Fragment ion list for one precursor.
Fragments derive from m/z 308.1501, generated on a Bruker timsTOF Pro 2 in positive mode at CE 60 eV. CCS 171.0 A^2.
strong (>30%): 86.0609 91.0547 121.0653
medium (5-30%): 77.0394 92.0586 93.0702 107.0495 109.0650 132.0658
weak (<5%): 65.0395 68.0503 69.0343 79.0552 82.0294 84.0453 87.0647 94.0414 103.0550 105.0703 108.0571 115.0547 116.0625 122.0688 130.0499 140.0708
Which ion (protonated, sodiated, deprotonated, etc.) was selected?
[M+H]+
Candidate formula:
C16H21NO5
Predicted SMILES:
CCC(Oc1cccc(C)c1)C(=O)N1CCOC(C(=O)O)C1
